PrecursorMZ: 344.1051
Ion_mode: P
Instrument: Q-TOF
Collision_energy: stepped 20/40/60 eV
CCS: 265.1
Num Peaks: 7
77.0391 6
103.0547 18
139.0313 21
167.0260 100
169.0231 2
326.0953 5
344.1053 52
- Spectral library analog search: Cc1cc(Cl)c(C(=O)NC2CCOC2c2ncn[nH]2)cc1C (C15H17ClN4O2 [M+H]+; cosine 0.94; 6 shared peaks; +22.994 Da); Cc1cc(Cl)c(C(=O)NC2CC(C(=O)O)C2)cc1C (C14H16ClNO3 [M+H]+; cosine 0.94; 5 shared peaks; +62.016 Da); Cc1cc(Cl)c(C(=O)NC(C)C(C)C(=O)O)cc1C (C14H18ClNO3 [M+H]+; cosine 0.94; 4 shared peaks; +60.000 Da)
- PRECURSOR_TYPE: [M+H]+
- Possible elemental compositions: C19H18ClNO3 (+0.9 ppm), C18H18NO4P (+1.4 ppm), C20H13N3O3 (+6.2 ppm), C15H22NO4PS (-8.4 ppm); 80 CHNOPSFCl formulas within 10 ppm
- Formula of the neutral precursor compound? C19H18ClNO3
- Annotate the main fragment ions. 326.0953 C19H17ClNO2+, 167.0260 C9H8ClO+, 139.0313 C8H8Cl+, 103.0547 C8H7+, 77.0391 C6H5+
- Which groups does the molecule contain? carboxylic acid, amide, benzene ring, aryl chloride
- Structure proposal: c1(NC(=O)c2cc(C)c(C)cc2Cl)ccc(C2CC2C(=O)O)cc1
